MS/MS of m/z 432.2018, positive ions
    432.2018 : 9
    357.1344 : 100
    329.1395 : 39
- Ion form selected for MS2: [M+H]+
- Computed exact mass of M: 431.1957
- Formula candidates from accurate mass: C16H29N7O5S (-1.3 ppm), C24H25N5O3 (-2.8 ppm), C18H30ClF4N3O2 (-4.0 ppm); 59 CHNOPSFCl formulas within 5 ppm
- What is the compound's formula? C24H25N5O3
- Precursor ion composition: C24H26N5O3+
- Sum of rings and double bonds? 15
- Functional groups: amide, methoxy, benzene ring, pyrimidine
- What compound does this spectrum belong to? 2-{4-BENZYL-5-METHYL-7-OXO-2-PHENYL-4H,7H-[1,2,4]TRIAZOLO[1,5-A]PYRIMIDIN-6-YL}-N-(2-METHOXYETHYL)ACETAMIDE
- Structure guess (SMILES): COCCNC(=O)Cc1c(C)n(Cc2ccccc2)c2nc(-c3ccccc3)nn2c1=O
- Instrument: Orbitrap ID-X
- Which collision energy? NCE 15
